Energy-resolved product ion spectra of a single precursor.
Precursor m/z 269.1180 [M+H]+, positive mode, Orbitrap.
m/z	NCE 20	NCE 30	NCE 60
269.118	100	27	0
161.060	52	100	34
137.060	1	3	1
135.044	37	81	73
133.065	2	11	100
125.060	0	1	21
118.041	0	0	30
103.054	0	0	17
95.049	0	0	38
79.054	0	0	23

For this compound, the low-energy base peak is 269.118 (C17H17O3+) and the high-energy base peak is 133.065 (C9H9O+).
Question: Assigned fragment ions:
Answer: 161.060 C10H9O2+; 135.044 C8H7O2+; 133.065 C9H9O+; 118.041 C8H6O+; 103.054 C8H7+; 95.049 C6H7O+; 79.054 C6H7+
Question: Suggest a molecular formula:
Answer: C17H16O3
Question: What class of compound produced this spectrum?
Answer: Phenylpropanoids and polyketides > Linear 1,3-diarylpropanoids > Chalcones and dihydrochalcones
Question: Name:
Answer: 4,4'-Dimethoxychalcone
Question: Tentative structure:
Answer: C(=O)(C=Cc1ccc(OC)cc1)c1ccc(OC)cc1
